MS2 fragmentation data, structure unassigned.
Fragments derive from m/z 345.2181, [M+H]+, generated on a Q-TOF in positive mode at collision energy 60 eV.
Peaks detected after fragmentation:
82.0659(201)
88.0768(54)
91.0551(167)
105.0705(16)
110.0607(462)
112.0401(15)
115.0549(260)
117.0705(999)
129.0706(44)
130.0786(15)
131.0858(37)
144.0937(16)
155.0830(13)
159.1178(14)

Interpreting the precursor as [M+H]+ gives M = 345.2181 - 1.0073, i.e. 344.2108 Da.
10 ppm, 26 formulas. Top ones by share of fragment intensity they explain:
C13H28N8OS +0.4 ppm, 84%
C20H28N2O3 +2.4 ppm, 97%
C14H29N6O2P +5.4 ppm, 85%
C13H25FN8O2 +6.9 ppm, 84%
C15H26F2N6O -8.1 ppm, 83%
With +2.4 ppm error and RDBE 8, C20H28N2O3 fits the fragments better than the alternatives.
With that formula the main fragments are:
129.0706 C10H9+, loss of C10H20N2O3
117.0705 C9H9+, loss of C11H20N2O3
115.0549 C9H7+, loss of C11H22N2O3
110.0607 C6H8NO+, loss of C14H21NO2
91.0551 C7H7+, loss of C13H22N2O3; benzyl/tropylium
88.0768 C4H10NO+, loss of C16H19NO2
82.0659 C5H8N+, loss of C15H21NO3
Cleavage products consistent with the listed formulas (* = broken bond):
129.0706 *C1(*)CCCc2ccccc21
117.0705 *CCCc1ccccc1*
115.0549 *CCCc1ccccc1*
110.0607 *CCN1CC(*)CC1=O
Annotated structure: 1-(2-methoxyethyl)-N-[(1-methyl-1,2,3,4-tetrahydronaphthalen-1-yl)methyl]-5-oxopyrrolidine-3-carboxamide (C20H28N2O3), COCCN1CC(C(=O)NCC2(C)CCCc3ccccc32)CC1=O
Note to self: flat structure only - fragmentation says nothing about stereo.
